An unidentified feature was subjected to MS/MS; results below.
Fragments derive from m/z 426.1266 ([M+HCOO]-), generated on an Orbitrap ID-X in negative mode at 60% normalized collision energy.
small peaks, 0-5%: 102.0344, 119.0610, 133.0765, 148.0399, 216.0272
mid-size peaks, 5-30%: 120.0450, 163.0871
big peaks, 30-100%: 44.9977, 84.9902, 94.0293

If [M+HCOO]- is correct, the neutral compound is 426.1266 - 44.9982 = 381.1284 Da.
A 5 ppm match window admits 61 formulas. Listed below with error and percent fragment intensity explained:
C11H15F4N9O2 -0.2 ppm, 100%
C12H19F3N7O2P -1.6 ppm, 100%
C16H17F6N3O +2.1 ppm, 100%
C14H14F3N9O +2.8 ppm, 100%
C18H18F3N3O3 -4.3 ppm, 100%
The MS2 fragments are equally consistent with C18H18F3N3O3 and with C11H15F4N9O2; C18H18F3N3O3 is the formula (-4.3 ppm, RDBE 10).
Given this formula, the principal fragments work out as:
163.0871 C9H11N2O-, loss of C10H8F3NO4
120.0450 C7H6NO-, loss of C12H13F3N2O4
119.0610 C7H7N2-, loss of C12H12F3NO5
84.9902 CF3O-, loss of C18H19N3O4
Which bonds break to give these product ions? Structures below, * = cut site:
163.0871 *c1cncc(N2CCOCC2)c1
120.0450 *NCc1ccc(O*)cc1
84.9902 *OC(F)(F)F
Match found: C18H18F3N3O3 / FC(F)(F)Oc1ccc(CNC(=O)c2cncc(N3CCOCC3)c2)cc1
